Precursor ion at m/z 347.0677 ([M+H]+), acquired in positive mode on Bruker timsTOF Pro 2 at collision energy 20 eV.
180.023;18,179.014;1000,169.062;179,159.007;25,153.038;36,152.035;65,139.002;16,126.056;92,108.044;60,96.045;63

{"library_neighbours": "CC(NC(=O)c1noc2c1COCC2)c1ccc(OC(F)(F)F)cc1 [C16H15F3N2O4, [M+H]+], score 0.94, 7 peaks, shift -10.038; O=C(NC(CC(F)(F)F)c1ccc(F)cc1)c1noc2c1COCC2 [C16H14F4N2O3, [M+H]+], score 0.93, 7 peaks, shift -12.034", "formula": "C14H13F3N2O3S", "smiles": "C(=O)(NC(C)c1csc(C(F)(F)F)c1)c1noc2c1COCC2"}
